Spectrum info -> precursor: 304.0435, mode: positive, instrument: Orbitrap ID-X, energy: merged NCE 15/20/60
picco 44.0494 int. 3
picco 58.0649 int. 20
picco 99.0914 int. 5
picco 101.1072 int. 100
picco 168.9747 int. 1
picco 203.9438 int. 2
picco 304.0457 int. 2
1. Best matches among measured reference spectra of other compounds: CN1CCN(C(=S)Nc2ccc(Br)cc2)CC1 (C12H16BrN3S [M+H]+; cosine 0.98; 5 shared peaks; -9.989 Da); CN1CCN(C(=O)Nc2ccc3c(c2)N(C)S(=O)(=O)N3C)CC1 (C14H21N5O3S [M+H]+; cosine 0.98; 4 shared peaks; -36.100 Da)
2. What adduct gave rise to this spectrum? [M+H]+
3. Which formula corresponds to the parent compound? C12H15Cl2N3S
4. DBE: 6
5. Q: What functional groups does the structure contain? tertiary amine; aniline nitrogen; benzene ring; piperazine; aryl chloride
6. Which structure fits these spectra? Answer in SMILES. CN1CCN(C(=S)Nc2ccc(Cl)c(Cl)c2)CC1
